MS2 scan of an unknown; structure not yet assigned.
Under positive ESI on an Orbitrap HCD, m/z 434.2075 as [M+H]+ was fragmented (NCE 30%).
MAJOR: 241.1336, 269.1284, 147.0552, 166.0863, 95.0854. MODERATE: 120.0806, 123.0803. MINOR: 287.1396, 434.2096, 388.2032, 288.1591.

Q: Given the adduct [M+H]+, what is the neutral mass? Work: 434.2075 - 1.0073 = 433.2002 Da.
At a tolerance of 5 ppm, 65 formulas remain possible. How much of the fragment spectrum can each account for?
C25H27N3O4 +0.2 ppm, 100%
C18H27N9O2S -1.4 ppm, 100%
C20H28ClN7O2 +2.1 ppm, 99%
C22H28FN3O5 -2.5 ppm, 100%
Tie-break: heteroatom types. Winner C25H27N3O4 (+0.2 ppm, RDBE 14); runner-up C18H27N9O2S needs more element kinds.
Annotated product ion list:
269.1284 C16H17N2O2+, loss of C9H11NO2
241.1336 C15H17N2O+, loss of C10H11NO3
166.0863 C9H12NO2+, loss of C16H16N2O2
147.0552 C8H7N2O+, loss of C17H21NO3
123.0803 C8H11O+, loss of C17H17N3O3
120.0806 C8H10N+, loss of C17H18N2O4; phenylalanine immonium
95.0854 C7H11+, loss of C18H17N3O4
Substructure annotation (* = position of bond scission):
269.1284 *C(=O)C1CCC(Cn2cnc3ccccc3c2=O)CC1
241.1336 *C1CCC(Cn2cnc3ccccc3c2=O)CC1
166.0863 *NC(Cc1ccccc1)C(=O)O
147.0552 *n1cnc2ccccc2c1=O
Solution: N-()trans-4-)(4-oxoquinazolin-3(4H)-yl)methyl(cyclohexylcarbonyl)-L-phenylalanine (C25H27N3O4), SMILES O=C(NC(Cc1ccccc1)C(=O)O)C1CCC(Cn2cnc3ccccc3c2=O)CC1.
